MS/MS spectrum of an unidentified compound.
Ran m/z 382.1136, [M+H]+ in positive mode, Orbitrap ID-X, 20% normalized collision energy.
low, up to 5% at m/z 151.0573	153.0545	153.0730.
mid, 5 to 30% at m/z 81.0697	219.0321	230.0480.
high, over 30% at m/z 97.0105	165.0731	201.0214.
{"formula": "C18H23NO4S2", "smiles": "N(CC1(c2cccs2)CCCC1)S(=O)(=O)c1ccc(OC)cc1OC"}
